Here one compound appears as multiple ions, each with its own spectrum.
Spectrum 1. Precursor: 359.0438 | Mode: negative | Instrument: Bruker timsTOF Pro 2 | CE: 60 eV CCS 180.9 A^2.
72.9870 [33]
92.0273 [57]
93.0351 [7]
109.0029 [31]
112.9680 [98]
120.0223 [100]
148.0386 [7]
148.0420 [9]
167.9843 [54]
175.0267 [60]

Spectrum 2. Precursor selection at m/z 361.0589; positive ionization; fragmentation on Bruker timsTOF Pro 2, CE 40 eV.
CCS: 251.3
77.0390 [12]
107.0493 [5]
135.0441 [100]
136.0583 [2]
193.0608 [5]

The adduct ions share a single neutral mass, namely 360.0511 from 359.0438 as [M-H]-, 360.0516 from 361.0589 as [M+H]+.
{"formula": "C13H11F3N4O3S", "fragments": "from the [M+H]+ precursor, 193.0608 C9H9N2O3+; 135.0441 C8H7O2+; 107.0493 C7H7O+; 77.0390 C6H5+", "smiles": "COc1ccc(C(=O)NCC(=O)Nc2nnc(C(F)(F)F)s2)cc1"}
